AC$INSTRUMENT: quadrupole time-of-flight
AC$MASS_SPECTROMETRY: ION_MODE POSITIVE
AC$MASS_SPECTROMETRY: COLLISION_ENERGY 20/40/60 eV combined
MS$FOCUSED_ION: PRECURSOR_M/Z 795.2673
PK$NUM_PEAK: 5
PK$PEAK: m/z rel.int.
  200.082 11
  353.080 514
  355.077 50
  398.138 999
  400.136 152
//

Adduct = [2M+H]+
Formula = C20H20ClN5O2
Precursor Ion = C40H41Cl2N10O4+
Smiles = CCc1c(C(=O)Nc2ccc(Cl)c(C(=O)N(C)C)c2)cnn1-c1ccccn1
